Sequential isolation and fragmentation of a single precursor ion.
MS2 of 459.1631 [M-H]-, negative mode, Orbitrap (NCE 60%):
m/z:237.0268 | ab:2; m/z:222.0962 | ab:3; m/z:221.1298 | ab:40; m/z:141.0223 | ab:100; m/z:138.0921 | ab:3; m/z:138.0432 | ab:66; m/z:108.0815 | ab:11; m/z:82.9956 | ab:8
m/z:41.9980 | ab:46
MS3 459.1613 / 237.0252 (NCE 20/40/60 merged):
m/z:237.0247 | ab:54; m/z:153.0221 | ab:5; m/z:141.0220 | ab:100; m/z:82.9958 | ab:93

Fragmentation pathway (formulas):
C23H28ClN4O2S-, minus C12H18N2O2 gives C11H10ClN2S-
Which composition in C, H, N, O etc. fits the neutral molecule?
C23H29ClN4O2S
Give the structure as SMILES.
Cc1ncc(Cl)cc1NCc1ccc(C(=O)NC(CC2CCCC2)C(=O)NC2CC2)s1
